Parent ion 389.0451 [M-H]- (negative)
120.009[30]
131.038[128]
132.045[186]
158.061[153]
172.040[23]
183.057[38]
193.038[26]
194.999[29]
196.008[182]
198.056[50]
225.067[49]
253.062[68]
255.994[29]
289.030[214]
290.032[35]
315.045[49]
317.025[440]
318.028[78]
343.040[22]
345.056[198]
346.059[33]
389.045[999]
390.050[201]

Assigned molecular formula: C17H14N2O7S. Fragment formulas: 345.056 C16H13N2O5S-; 317.025 C14H9N2O5S-; 289.030 C13H9N2O4S-. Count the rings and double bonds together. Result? 12. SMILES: c1(NS(=O)(=O)c2ccc3c(c2)CC(=O)N3)cc2c(cc1C(=O)O)OCCO2. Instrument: Bruker timsTOF Pro 2. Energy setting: 20/40/60 eV combined. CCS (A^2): 186.9.
